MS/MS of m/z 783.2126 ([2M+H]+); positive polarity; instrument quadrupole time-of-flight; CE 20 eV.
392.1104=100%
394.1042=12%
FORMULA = C18H21N3O3S2
